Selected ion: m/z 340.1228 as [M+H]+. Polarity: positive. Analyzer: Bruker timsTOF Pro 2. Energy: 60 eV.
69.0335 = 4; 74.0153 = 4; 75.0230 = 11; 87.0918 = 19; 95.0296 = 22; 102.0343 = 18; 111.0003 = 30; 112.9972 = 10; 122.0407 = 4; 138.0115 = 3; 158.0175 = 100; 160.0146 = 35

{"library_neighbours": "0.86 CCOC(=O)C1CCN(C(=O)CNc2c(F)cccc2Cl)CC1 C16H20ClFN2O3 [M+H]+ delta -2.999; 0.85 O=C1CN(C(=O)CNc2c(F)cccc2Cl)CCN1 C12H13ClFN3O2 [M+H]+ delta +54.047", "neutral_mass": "339.1150", "candidate_formulas": "C16H19ClFN3O2 (+1.6 ppm), C14H24ClFNO3P (-3.3 ppm), C13H23Cl2F4N (+3.4 ppm), C10H22N5O4PS (+7.4 ppm), C12H23FN3O3PS (-7.8 ppm); 63 CHNOPSFCl formulas within 10 ppm", "formula": "C16H19ClFN3O2", "rdbe": "8", "smiles": "O=C(CNc1c(F)cccc1Cl)N1CCN(C(=O)C2CC2)CC1"}
